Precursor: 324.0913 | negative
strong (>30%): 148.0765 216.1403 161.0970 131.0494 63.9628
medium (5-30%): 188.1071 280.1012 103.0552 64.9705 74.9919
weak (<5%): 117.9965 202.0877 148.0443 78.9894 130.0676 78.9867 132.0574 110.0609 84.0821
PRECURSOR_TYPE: [M-H]-. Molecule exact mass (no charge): 325.0984. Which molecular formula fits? C15H19NO5S. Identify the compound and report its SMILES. O=C(CCc1ccc(C(=O)O)cc1)NC1CCS(=O)(=O)CC1. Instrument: Bruker timsTOF Pro 2. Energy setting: 40 eV. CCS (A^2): 174.7.
